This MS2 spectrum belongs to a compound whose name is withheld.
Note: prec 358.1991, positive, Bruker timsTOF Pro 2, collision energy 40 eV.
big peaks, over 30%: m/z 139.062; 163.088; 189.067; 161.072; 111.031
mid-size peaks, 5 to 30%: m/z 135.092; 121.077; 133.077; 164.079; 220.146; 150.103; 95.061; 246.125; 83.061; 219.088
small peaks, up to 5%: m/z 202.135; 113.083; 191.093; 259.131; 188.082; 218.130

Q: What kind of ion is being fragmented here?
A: [M+H]+
Q: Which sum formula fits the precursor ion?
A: C17H24N7O2+
Q: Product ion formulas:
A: 189.067 C10H9N2O2+, 163.088 C9H11N2O+, 161.072 C9H9N2O+, 139.062 C5H7N4O+, 111.031 C3H3N4O+
Q: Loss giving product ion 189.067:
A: C7H15N5
Q: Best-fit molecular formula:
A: C17H23N7O2
Q: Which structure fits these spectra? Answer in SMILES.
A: CCn1cnnc1NC(=O)C1CCC(=O)N(C2CC2)C1c1nccn1C
